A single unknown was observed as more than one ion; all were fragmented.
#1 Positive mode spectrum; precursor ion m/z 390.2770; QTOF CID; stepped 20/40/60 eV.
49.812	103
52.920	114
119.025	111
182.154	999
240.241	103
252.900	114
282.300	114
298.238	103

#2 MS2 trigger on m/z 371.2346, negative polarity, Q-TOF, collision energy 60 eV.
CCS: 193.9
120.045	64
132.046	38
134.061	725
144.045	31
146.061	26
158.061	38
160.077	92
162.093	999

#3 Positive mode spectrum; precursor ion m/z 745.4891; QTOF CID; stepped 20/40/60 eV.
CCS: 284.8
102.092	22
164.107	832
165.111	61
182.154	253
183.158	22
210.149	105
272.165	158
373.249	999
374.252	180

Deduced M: 372.2432 from 390.2770 as [M+NH4]+, 372.2419 from 371.2346 as [M-H]-, 372.2409 from 745.4891 as [2M+H]+.
Which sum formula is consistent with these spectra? C22H32N2O3. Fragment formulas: from the [M+NH4]+ precursor, 182.154 C11H20NO+. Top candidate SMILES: CC1CCN(C(=O)C2CCC(NC(=O)C(C)(C)C)CC2)c2c(O)cccc21.
